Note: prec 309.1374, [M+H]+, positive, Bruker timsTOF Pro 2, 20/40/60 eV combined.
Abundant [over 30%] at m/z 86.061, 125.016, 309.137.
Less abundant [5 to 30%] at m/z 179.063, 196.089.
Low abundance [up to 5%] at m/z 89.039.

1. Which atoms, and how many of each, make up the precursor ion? C16H22ClN2O2+
2. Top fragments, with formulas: 196.089 C11H15ClN+; 179.063 C11H12Cl+; 125.016 C7H6Cl+; 86.061 C4H8NO+
3. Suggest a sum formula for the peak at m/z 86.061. C4H8NO+
4. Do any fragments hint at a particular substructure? 125.016 = chlorobenzyl
5. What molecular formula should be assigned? C16H21ClN2O2
6. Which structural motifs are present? amide, secondary amine, benzene ring, morpholine, aryl chloride
7. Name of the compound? N-{[1-(4-chlorophenyl)cyclobutyl]methyl}morpholine-3-carboxamide
8. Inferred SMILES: O=C(NCC1(c2ccc(Cl)cc2)CCC1)C1COCCN1
